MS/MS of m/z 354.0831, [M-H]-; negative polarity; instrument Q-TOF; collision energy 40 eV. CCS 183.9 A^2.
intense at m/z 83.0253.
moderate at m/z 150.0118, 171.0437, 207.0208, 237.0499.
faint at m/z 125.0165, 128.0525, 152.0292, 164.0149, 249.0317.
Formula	C16H16ClF2N3O2
Smiles	Cc1nc(C(NC(=O)C2CCC(F)(F)C2)c2ccc(Cl)cc2)no1
